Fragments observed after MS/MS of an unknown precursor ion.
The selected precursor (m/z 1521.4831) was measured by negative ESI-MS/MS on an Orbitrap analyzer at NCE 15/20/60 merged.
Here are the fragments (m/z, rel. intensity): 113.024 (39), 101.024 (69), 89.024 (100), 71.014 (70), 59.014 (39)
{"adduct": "[M+HCOO]-", "formula": "C54H92O46", "smiles": "OCC1OC(OC2(COC3(COC4(COC5(COC6(COC7(COC8(COC9(CO)OC(CO)C(O)C9O)OC(CO)C(O)C8O)OC(CO)C(O)C7O)OC(CO)C(O)C6O)OC(CO)C(O)C5O)OC(CO)C(O)C4O)OC(CO)C(O)C3O)OC(CO)C(O)C2O)C(O)C(O)C1O", "name": "Fructo-oligosaccharide DP9/GF8"}
